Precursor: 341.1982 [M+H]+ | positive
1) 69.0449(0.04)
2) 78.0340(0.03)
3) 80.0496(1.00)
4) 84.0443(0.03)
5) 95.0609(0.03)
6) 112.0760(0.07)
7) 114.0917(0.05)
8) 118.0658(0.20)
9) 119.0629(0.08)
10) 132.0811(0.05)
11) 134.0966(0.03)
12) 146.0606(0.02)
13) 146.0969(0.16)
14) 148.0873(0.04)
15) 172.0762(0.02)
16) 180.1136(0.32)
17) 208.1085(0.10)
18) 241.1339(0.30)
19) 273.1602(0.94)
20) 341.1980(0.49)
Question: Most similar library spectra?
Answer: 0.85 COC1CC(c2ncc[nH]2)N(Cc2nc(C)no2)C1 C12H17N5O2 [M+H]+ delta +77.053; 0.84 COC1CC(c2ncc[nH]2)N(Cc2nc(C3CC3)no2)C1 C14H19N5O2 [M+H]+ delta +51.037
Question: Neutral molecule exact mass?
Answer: 340.1899
Question: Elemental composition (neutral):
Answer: C19H24N4O2
Question: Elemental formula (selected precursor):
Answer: C19H25N4O2+
Question: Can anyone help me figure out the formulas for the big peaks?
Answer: 273.1602 C16H21N2O2+, 180.1136 C9H14N3O+, 80.0496 C5H6N+
Question: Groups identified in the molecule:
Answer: amide, methoxy, tertiary amine, benzene ring, pyrrolidine, imidazole
Question: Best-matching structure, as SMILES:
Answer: COC1CC(c2ncc[nH]2)N(CC(=O)N2CCCc3ccccc32)C1
Question: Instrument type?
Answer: Bruker timsTOF Pro 2
Question: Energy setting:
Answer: 20/40/60 eV combined
Question: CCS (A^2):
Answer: 182.2
